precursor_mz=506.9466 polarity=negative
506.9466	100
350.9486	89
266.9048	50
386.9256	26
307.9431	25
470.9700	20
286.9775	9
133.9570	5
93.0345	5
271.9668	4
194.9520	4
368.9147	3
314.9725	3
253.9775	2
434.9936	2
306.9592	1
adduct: [M-H]-
neutral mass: 507.9551
formula: C22H12Cl4N2O4
fragments: 470.9700 C22H10Cl3N2O4-, 386.9256 C15H7Cl4N2O2-, 368.9147 C15H5Cl4N2O-, 266.9048 C8H3Cl4N2-, 133.9570 C4H2Cl2N-, 93.0345 C6H5O-
class: Carbonyl compounds
name: Marinopyrrole A
smiles: O=C(c1ccccc1O)c1[nH]c(Cl)c(Cl)c1-n1c(C(=O)c2ccccc2O)cc(Cl)c1Cl
main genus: Streptomyces
instrument: Orbitrap ID-X
collision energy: merged NCE 20/30/60
